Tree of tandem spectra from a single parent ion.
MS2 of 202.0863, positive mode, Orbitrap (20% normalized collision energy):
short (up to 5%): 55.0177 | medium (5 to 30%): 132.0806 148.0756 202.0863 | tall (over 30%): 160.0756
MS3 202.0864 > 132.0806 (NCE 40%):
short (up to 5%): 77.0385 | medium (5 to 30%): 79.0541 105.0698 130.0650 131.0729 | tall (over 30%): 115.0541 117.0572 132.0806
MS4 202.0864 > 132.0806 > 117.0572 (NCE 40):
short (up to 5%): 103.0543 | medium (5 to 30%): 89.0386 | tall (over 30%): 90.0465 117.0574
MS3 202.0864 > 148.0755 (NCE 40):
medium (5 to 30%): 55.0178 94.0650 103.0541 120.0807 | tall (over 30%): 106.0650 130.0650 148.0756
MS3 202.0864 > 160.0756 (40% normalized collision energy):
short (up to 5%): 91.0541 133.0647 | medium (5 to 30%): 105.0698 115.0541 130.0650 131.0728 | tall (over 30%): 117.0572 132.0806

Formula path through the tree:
C12H12NO2+ -(C3H2O2)-> C9H10N+ -(CH3)-> C8H7N+
C12H12NO2+ -(C3H2O)-> C9H10NO+
C12H12NO2+ -(C2H2O)-> C10H10NO+
1. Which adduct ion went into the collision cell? [M+H-H2O]+
2. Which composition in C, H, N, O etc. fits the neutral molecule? C12H13NO3
3. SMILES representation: c12ccccc1CCC(=O)N2CCC(=O)O
